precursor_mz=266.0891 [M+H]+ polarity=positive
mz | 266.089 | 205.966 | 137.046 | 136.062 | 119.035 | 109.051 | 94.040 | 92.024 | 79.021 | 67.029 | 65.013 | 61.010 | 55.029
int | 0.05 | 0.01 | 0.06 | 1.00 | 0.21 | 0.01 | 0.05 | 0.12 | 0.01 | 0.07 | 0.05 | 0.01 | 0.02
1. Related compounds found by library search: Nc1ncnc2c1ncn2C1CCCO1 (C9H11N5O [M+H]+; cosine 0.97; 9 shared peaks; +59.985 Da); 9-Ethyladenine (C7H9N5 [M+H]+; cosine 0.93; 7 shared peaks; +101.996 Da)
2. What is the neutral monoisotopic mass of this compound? 265.0811
3. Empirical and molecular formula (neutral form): C10H11N5O4
4. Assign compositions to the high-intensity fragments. 136.062 C5H6N5+, 119.035 C5H3N4+
5. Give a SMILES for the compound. Nc1ncnc2c1ncn2C(C=O)OC(C=O)CO
6. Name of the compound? Adenosine dialdehyde
7. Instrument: Orbitrap ID-X, MSn scans merged into one pseudo-MS2
8. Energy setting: stepped or merged NCE 20/30/40/60
